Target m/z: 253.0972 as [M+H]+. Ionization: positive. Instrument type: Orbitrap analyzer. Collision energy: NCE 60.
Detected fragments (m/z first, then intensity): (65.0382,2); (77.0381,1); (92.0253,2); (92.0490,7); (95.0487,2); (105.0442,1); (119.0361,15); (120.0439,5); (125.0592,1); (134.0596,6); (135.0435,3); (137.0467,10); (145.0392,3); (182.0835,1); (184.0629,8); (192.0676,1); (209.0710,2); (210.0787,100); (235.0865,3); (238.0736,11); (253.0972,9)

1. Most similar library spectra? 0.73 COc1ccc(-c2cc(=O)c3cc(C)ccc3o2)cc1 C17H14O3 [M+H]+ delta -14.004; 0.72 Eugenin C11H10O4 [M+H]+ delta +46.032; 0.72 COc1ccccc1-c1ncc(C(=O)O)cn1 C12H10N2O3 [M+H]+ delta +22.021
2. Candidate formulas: C15H12N2O2 (+0.2 ppm), C12H16ClF3 (+2.6 ppm), C12H13FN2O3 (-4.4 ppm); 11 CHNOPSFCl formulas within 5 ppm
3. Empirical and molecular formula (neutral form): C15H12N2O2
4. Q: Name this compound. 2-(3-methoxyphenyl)quinazolin-4(3H)-one
5. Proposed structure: COc1cccc(-c2nc(=O)c3ccccc3[nH]2)c1
